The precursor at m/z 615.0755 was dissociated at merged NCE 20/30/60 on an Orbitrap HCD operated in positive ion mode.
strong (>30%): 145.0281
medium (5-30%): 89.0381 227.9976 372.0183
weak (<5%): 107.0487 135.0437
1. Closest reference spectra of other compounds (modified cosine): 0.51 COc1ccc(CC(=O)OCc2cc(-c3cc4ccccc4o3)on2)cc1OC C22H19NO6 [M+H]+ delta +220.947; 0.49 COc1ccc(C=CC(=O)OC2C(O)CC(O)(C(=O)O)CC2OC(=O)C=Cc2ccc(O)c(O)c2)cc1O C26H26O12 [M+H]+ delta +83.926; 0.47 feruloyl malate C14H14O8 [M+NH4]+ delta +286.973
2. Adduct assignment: [M+H]+
3. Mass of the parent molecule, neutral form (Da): 614.0681
4. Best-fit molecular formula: C29H24Cl2N2O7S
5. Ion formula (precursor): C29H25Cl2N2O7S+
6. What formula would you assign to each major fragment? 372.0183 C19H12Cl2NO3+; 227.9976 C10H8Cl2NO+; 89.0381 C7H5+
7. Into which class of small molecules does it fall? Organic acids and derivatives > Carboxylic acids and derivatives > Amino acids, peptides, and analogues
8. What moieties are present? carboxylic acid; amide; sulfone; benzene ring; furan; aryl chloride
9. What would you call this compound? Lifitegrast
10. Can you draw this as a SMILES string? CS(=O)(=O)c1cccc(CC(NC(=O)c2c(Cl)cc3c(c2Cl)CCN(C(=O)c2ccc4ccoc4c2)C3)C(=O)O)c1
